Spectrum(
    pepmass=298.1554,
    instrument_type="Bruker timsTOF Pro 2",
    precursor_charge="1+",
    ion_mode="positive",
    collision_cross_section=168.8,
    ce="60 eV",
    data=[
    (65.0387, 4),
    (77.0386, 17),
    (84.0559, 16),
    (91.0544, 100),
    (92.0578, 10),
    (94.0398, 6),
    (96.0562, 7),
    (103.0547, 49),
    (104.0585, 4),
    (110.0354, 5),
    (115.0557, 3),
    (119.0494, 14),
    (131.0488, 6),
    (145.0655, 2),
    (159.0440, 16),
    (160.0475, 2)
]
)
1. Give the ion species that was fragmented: [M+H]+
2. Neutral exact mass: 297.1477
3. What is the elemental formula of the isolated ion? C17H20N3O2+
4. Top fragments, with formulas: 103.0547 C8H7+, 91.0544 C7H7+, 77.0386 C6H5+
5. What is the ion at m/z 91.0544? C7H7+
6. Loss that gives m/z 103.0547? C9H13N3O2
7. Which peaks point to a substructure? 91.0544 = benzyl/tropylium, 77.0386 = phenyl
8. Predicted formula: C17H19N3O2
9. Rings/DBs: 10
10. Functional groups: amide; benzene ring; pyrazole
11. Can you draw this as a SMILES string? CC(C1CC1)n1nccc1NC(=O)C1COc2ccccc21
